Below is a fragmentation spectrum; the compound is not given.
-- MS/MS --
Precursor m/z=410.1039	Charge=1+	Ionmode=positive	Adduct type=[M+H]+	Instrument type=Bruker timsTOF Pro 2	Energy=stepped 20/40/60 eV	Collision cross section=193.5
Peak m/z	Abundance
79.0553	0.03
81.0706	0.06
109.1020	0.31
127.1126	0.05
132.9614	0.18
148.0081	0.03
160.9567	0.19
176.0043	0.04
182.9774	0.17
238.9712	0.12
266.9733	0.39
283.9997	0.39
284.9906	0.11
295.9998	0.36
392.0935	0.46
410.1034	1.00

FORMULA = C19H21Cl2N3O3
SMILES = CC1(CCCO)CCCN1C(=O)c1ccc(Oc2cccc(Cl)c2Cl)nn1
